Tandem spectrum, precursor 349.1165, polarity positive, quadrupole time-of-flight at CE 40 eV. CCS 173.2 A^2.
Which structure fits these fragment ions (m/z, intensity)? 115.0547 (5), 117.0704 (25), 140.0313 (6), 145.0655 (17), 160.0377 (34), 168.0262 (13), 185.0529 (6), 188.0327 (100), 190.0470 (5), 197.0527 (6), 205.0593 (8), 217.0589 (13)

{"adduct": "[M+H]+", "formula": "C18H15F3N2O2", "smiles": "c12ccccc1oc(CCNC(=O)c1ccc(C(F)(F)F)nc1C)c2"}
